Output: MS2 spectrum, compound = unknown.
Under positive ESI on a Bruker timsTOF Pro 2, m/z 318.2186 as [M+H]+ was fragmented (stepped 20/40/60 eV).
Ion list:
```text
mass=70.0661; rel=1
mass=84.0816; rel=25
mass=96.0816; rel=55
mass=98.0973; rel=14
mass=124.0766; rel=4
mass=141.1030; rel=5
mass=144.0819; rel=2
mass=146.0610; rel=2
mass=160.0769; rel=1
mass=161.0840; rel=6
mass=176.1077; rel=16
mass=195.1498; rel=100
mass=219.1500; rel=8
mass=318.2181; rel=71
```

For [M+H]+ the neutral molecule weighs 318.2186 - 1.0073 = 317.2113.
Of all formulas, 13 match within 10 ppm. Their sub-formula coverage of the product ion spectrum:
C15H28FN3O3 -0.5 ppm, 84%
C18H27N3O2 +3.1 ppm, 99%
C13H28ClN7 +5.8 ppm, 54%
C15H31N3O2S -7.5 ppm, 84%
C11H24FN9O +8.0 ppm, 90%
Consensus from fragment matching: C18H27N3O2 (+3.1 ppm error, RDBE 7).
Taking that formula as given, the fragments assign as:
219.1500 C13H19N2O+, loss of C5H9NO
195.1498 C11H19N2O+, loss of C7H9NO
176.1077 C11H14NO+, loss of C7H14N2O
161.0840 C10H11NO+, loss of C8H17N2O
98.0973 C6H12N+, loss of C12H16N2O2
96.0816 C6H10N+, loss of C12H18N2O2
84.0816 C5H10N+, loss of C13H18N2O2; tetrahydropyridinium (piperidine type)
Bond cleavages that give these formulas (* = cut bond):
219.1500 *CN1CCC(Nc2ccccc2OC)CC1
195.1498 *C1CCN(CC(=O)N2CCCC2)CC1
98.0973 *CN1CCC(*)CC1
96.0816 *CN1CCC(*)CC1
It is 2-{4-[(2-methoxyphenyl)amino]piperidin-1-yl}-1-(pyrrolidin-1-yl)ethan-1-one, C18H27N3O2; SMILES string c1(OC)ccccc1NC1CCN(CC(=O)N2CCCC2)CC1.
